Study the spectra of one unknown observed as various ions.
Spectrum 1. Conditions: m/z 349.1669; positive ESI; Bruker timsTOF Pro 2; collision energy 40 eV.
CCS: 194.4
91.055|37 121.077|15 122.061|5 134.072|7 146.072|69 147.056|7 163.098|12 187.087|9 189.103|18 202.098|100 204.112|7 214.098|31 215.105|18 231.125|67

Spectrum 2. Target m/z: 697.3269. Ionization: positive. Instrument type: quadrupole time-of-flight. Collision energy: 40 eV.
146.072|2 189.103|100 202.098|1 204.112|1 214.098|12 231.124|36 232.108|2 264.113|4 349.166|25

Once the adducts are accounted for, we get 348.1596 from 349.1669 as [M+H]+, 348.1598 from 697.3269 as [2M+H]+.
Question: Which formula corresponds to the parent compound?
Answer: C20H20N4O2
Question: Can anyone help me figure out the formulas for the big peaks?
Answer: from the [M+H]+ precursor, 231.125 C12H15N4O+; 189.103 C11H13N2O+; 146.072 C8H8N3+; 121.077 C7H9N2+; 91.055 C7H7+
Question: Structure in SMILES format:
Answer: O=C(Nc1ccc(NCc2noc(Cc3ccccc3)n2)cc1)C1CC1
